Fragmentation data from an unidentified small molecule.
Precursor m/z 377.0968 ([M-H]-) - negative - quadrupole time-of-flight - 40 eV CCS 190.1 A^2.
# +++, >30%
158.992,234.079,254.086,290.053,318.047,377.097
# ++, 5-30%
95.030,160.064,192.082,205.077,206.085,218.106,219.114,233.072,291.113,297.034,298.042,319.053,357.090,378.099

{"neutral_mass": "378.1050", "fragments": "219.114 C12H15N2O2-; 158.992 C6H4FO2S-; 95.030 C6H4F-", "formula": "C18H19FN2O4S", "smiles": "COCCN1C(=O)CCc2cc(NS(=O)(=O)c3ccccc3F)ccc21"}
